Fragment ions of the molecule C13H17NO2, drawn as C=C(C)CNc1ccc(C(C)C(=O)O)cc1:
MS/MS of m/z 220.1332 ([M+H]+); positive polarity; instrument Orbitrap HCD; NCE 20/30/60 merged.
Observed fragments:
abundant: 120.0807 [C8H10N+] 174.1279 [C12H16N+] 220.1335 [C13H18NO2+]
less abundant: 178.0865 [C10H12NO2+] 165.0786 [C9H11NO2+] 132.0807 [C9H10N+] 144.0807 [C10H10N+] 133.0881 [C9H11N+]
low abundance: 160.0756 [C10H10NO+] 147.1042 [C10H13N+] 119.0729 [C8H9N+]
